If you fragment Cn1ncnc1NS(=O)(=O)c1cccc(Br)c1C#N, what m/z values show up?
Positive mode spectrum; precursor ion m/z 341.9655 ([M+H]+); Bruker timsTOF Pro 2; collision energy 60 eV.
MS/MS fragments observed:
70.041 12 C2H4N3+
91.030 5
97.052 100 C3H5N4+
98.059 21
115.030 8
116.037 7
121.001 8
129.046 9
143.048 8
157.063 6
172.075 5
CCS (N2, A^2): 159.2
